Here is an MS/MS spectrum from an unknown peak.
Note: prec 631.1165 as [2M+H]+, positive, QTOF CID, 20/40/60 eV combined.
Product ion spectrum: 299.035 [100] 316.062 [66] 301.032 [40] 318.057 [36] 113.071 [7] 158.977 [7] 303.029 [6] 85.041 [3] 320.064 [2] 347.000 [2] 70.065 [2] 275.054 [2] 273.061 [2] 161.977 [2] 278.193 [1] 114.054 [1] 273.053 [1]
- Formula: C13H15Cl2N3O2
- Candidate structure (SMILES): NC(=O)N1CCC(NC(=O)Cc2cccc(Cl)c2Cl)C1
